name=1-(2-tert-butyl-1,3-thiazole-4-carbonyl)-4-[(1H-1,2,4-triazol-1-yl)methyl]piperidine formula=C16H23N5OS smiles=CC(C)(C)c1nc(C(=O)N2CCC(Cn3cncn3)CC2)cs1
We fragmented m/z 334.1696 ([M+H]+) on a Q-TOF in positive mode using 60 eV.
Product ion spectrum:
83.9911 (16), 98.0967 (2), 111.9856 (32), 140.0535 (3), 168.0483 (100), 186.0591 (3)
